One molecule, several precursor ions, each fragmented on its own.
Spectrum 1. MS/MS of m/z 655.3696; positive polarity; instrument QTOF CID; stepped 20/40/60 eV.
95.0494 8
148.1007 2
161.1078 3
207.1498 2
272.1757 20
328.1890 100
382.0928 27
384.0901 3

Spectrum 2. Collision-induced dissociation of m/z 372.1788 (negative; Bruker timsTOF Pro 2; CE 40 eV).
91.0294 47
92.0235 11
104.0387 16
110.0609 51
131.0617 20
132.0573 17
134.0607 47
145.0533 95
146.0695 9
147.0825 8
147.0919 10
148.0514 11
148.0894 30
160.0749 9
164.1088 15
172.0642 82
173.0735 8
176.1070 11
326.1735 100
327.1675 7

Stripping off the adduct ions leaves 327.1812 from 655.3696 as [2M+H]+, 327.1806 from 372.1788 as [M+HCOO]-.
- Elemental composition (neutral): C16H21N7O
- What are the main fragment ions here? from the [2M+H]+ precursor, 328.1890 C16H22N7O+, 95.0494 C6H7O+
- Give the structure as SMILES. C1CCC=C1C(=O)NCC1(C)CCN(c2ccc3nnnn3n2)C1
- Compound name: N-[(3-methyl-1-{[1,2,3,4]tetrazolo[1,5-b]pyridazin-6-yl}pyrrolidin-3-yl)methyl]cyclopent-1-ene-1-carboxamide
